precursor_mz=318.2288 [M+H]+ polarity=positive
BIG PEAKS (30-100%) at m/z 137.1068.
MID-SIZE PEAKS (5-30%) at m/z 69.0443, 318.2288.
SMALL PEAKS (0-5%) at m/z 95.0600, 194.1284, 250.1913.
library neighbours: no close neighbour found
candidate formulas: C17H27N5O (-0.1 ppm), C17H35NS2 (+1.4 ppm), C14H28FN5O2 (-3.7 ppm), C12H27F4N5 (+4.0 ppm), C16H31NO5 (+4.1 ppm)
formula: C17H27N5O
fragments: 250.1913 C14H24N3O+; 137.1068 C8H13N2+; 69.0443 C3H5N2+
groups: alcohol, secondary amine, imidazole, pyrazole
smiles: CC(C)c1cnn(C)c1CNC1CC(Cn2ccnc2)CC1O
instrument: Orbitrap ID-X
collision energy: NCE 30%
